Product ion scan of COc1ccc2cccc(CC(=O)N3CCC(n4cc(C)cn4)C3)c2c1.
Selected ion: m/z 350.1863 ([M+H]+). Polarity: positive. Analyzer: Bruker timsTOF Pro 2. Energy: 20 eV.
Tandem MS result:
152.1189: 100.0 = C8H14N3+
171.0810: 13.1 = C12H11O+
268.1339: 5.7 = C17H18NO2+
350.1873: 57.0 = C21H24N3O2+
CCS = 178.9
